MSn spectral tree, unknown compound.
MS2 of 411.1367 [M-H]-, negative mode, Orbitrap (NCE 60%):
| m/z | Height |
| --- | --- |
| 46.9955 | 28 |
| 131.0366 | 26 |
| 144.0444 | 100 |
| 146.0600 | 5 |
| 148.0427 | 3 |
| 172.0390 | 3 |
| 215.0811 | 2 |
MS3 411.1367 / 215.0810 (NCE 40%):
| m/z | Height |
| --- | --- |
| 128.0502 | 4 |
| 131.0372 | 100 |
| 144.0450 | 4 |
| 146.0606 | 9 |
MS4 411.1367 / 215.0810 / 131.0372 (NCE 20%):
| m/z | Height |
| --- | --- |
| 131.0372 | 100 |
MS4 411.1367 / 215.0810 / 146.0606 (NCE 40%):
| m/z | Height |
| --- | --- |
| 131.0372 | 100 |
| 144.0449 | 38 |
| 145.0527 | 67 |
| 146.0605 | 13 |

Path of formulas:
C22H23N2O4S-, minus C10H12O2S gives C12H11N2O2-, minus C4H6NO gives C8H5NO-
C22H23N2O4S-, minus C10H12O2S gives C12H11N2O2-, minus C3H3NO gives C9H8NO-
Question: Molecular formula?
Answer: C22H24N2O4S
Question: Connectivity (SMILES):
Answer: CSCCC(NC(=O)Cn1ccc2cc(OCc3ccccc3)ccc21)C(=O)O
